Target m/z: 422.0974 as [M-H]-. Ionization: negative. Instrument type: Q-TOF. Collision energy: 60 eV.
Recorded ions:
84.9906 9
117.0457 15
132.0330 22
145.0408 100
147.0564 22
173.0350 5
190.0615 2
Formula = C19H16F3N3O5
Smiles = O=C(O)CC(NC(=O)Cn1c(=O)[nH]c2ccccc21)c1ccc(OC(F)(F)F)cc1
